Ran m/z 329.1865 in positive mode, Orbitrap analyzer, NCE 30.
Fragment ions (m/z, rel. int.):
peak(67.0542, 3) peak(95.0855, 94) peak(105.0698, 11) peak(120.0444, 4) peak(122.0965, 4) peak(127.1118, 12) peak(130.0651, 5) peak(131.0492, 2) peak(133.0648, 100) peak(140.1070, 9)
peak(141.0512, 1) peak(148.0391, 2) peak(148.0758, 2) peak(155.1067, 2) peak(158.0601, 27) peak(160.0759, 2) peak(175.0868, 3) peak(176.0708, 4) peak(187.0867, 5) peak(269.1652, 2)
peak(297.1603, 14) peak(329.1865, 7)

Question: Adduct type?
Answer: [M+H]+
Question: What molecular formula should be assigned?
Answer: C19H24N2O3
Question: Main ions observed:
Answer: 158.0601 C10H8NO+, 133.0648 C9H9O+, 95.0855 C7H11+
Question: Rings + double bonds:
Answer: 9
Question: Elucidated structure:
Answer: n1oc(C2(CCOC)CCCC2)nc1C1CCOc2ccccc21
